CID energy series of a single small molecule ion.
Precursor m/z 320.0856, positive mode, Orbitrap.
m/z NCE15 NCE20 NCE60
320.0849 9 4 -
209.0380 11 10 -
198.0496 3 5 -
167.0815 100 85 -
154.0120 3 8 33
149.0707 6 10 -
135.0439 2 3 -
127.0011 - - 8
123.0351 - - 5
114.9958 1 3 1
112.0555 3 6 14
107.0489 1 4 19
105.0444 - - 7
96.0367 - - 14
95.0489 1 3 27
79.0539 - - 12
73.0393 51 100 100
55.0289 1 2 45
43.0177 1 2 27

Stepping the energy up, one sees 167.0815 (C8H11N2O2+) lose its lead to 73.0393 (C2H5N2O+).
How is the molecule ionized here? [M+H]+. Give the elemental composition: C15H14FN3O2S. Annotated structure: O=C(COc1ccccc1)NNC(=S)Nc1ccc(F)cc1.
